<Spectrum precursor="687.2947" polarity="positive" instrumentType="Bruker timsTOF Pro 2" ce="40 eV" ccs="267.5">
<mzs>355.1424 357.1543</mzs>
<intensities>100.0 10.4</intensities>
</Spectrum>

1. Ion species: [2M+Na]+
2. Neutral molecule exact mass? 332.1525
3. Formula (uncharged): C21H20N2O2
